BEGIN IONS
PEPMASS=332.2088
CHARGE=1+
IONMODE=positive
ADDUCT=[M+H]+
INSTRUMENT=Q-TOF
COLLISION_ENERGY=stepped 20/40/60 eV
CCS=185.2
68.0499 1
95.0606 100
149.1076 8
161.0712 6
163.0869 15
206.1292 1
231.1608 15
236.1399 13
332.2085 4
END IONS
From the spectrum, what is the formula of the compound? C17H25N5O2. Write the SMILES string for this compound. COCCN(Cc1ccnn1C)C(=O)c1nn(C)c2c1CCCC2.
